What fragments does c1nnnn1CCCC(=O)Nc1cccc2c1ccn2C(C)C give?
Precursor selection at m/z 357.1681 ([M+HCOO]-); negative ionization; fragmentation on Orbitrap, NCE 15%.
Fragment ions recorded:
m/z	Relative
44.998	12
69.020	29
109.040	16
173.108	4
283.156	20
311.162	100
